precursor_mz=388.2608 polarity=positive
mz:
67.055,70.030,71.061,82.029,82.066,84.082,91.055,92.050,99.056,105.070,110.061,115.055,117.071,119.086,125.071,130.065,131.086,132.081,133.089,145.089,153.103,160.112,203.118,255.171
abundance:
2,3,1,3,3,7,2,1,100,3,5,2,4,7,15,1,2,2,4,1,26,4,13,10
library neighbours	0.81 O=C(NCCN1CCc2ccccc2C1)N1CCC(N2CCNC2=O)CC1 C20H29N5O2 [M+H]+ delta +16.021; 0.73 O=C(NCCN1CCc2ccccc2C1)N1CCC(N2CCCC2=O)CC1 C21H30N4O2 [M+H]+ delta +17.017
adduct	[M+H]+
formula	C22H33N3O3
fragments	255.171 C13H23N2O3+, 203.118 C12H15N2O+, 153.103 C8H13N2O+, 125.071 C6H9N2O+, 99.056 C4H7N2O+
smiles	c1cccc2c1CCN(CCNC(=O)N1CCC(OCC3CCCO3)CC1)C2
name	4-[(oxolan-2-yl)methoxy]-N-[2-(1,2,3,4-tetrahydroisoquinolin-2-yl)ethyl]piperidine-1-carboxamide
instrument	Bruker timsTOF Pro 2
collision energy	60 eV
ccs	198.9
